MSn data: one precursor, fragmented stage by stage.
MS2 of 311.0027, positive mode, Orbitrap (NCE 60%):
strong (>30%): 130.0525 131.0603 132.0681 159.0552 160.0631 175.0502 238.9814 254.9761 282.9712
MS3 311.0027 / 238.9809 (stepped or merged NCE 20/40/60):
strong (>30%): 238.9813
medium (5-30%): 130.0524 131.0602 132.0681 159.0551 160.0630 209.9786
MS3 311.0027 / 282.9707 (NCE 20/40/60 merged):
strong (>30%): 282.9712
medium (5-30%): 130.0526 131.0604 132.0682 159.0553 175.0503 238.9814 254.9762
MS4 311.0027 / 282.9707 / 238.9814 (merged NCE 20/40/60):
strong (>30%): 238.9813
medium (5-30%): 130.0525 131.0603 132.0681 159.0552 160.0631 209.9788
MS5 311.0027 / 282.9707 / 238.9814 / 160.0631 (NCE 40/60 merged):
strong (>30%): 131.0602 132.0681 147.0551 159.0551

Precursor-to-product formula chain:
C12H12BrN2O3+, minus C3H4O2 gives C9H8BrN2O+
C12H12BrN2O3+, minus C2H4 gives C10H8BrN2O3+, minus CO2 gives C9H8BrN2O+, minus Br gives C9H8N2O+
{"adduct": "[M+H]+", "formula": "C12H11BrN2O3", "smiles": "CCOC(=O)c1cnc2ccc(OC)nc2c1Br"}
